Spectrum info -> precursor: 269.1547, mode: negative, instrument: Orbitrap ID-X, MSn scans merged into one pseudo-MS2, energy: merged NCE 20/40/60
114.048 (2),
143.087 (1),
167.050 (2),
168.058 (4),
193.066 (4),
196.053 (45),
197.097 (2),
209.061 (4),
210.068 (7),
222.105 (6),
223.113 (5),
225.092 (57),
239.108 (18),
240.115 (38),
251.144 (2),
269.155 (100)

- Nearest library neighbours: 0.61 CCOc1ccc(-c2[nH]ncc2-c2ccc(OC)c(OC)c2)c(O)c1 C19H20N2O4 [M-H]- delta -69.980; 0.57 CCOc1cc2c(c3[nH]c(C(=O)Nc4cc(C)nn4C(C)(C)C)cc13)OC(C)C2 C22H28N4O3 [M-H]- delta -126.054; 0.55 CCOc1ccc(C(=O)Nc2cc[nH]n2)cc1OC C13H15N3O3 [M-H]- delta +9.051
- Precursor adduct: [M-H]-
- Formulas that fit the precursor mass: C18H22O2 (0.0 ppm), C10H24ClFN4O (-1.1 ppm), C8H20F2N6O2 (+1.5 ppm), C13H23ClN4 (+3.2 ppm), C13H22F4O (+4.8 ppm); 9 CHNOPSFCl formulas within 5 ppm
- Neutral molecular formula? C18H22O2
- MS2 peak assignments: 240.115 C16H16O2-, 225.092 C15H13O2-, 196.053 C13H8O2-
- Fragment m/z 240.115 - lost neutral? C2H5
- Into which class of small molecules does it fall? Benzene and substituted derivatives
- Compound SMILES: CCCc1ccc(O)c(-c2cc(CCC)ccc2O)c1
- Compound: Tetrahydromagnolol
